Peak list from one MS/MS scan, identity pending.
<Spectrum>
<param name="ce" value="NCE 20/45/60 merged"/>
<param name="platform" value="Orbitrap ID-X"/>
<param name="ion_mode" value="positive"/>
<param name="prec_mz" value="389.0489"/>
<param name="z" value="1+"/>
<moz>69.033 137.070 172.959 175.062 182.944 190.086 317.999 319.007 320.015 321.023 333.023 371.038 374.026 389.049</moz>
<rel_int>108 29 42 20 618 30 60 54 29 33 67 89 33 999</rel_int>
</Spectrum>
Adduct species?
[M+H]+
What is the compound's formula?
C18H17BrN2O3
Suggested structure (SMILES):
COc1cc(NC(=O)c2cccc(Br)c2)ccc1N1CCCC1=O
